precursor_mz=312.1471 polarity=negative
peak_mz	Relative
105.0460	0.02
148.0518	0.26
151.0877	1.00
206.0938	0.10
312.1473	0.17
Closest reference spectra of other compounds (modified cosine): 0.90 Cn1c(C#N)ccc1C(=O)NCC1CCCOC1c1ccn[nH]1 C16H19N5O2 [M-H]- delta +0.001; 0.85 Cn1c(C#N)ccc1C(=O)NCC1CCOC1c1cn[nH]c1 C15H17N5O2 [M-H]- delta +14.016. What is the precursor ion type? [M-H]-. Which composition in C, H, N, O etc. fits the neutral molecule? C16H19N5O2. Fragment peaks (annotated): 206.0938 C10H12N3O2-; 151.0877 C8H11N2O-; 148.0518 C7H6N3O-. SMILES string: Cn1c(C#N)ccc1C(=O)NCC1CCCOC1c1cn[nH]c1. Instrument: Bruker timsTOF Pro 2. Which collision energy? 20 eV. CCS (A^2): 177.7.
